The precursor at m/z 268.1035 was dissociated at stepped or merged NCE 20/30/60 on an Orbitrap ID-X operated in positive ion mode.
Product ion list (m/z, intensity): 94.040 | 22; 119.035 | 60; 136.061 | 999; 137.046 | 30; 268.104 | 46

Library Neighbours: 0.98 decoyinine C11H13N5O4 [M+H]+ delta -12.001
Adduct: [M+H]+
Formula: C10H13N5O4
Fragments: 136.061 C5H6N5+, 119.035 C5H3N4+
Class: Purine nucleosides
Smiles: n1cn(C2OC(CO)C(O)C2O)c2ncnc(N)c12
Reported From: Crocus sativus, Ophiocordyceps sinensis, Panax ginseng, among others
